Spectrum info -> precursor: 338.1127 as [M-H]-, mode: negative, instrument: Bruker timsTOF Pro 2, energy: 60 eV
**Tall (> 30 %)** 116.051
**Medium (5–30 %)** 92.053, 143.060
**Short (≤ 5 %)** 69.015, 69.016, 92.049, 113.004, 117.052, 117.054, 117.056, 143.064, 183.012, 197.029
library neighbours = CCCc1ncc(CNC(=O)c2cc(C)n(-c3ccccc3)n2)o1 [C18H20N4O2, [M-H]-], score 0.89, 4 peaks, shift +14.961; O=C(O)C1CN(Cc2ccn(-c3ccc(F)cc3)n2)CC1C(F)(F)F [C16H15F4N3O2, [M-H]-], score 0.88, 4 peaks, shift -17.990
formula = C16H16F3N3O2
smiles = n1c(CN2CC(C(=O)O)C(C(F)(F)F)C2)ccn1-c1ccccc1
name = (3S,4S)-1-[(1-phenyl-1H-pyrazol-3-yl)methyl]-4-(trifluoromethyl)pyrrolidine-3-carboxylic acid
